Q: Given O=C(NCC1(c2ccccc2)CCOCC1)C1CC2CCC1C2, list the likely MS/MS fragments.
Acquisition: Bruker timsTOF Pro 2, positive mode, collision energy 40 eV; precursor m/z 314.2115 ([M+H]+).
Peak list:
m/z 67.0547 / 5 C5H7+, 91.0551 / 8 C7H7+, 93.0703 / 2 C7H9+, 95.0863 / 100 C7H11+, 123.0816 / 5 C8H11O+, 129.0709 / 17 C10H9+, 131.0866 / 4 C10H11+, 157.1024 / 10 C12H13+.
Ion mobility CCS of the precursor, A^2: 176.2
